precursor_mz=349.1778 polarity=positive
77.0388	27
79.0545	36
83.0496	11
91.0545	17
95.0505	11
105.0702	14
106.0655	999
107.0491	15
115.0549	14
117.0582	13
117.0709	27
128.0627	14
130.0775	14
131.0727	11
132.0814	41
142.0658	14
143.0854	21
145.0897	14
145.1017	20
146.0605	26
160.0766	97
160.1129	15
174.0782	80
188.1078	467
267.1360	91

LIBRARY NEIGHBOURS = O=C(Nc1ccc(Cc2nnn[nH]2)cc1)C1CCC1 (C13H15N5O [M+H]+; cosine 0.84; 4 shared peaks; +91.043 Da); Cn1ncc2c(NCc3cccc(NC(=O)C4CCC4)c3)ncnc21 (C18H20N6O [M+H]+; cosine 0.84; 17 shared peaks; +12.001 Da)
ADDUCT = [M+H]+
FORMULA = C19H20N6O
SMILES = O=C(Nc1cccc(CNc2cncc(-n3cccn3)n2)c1)C1CCC1
INSTRUMENT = Bruker timsTOF Pro 2
COLLISION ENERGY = 40 eV
CCS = 182.0
